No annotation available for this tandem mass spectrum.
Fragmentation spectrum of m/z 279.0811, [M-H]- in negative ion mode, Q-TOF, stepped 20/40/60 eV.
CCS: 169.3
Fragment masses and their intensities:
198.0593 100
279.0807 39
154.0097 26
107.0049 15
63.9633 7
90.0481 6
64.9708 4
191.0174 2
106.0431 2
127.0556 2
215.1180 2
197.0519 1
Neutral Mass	280.0882
Precursor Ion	C13H15N2O3S-
Fragments	198.0593 C9H12NO2S-; 154.0097 C7H6O2S-; 107.0049 C2H5NO2S-; 90.0481 C7H6-; 64.9708 HO2S-; 63.9633 O2S-
Formula	C13H16N2O3S
Rdbe	7
Smiles	C#CCNC(=O)Cc1ccc(S(=O)(=O)NCC)cc1
Name	2-[4-(ethylsulfamoyl)phenyl]-N-(prop-2-yn-1-yl)acetamide
